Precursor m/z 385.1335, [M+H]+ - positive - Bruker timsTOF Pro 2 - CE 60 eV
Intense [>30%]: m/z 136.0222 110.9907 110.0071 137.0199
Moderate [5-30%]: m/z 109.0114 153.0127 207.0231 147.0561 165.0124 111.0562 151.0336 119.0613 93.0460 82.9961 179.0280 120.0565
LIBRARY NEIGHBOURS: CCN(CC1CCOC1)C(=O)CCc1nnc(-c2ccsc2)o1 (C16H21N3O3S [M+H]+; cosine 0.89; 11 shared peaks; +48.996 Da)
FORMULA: C19H20N4O3S
SMILES: O=C(CCc1nnc(-c2ccsc2)o1)Nc1ccc(OC2CCCC2)nc1
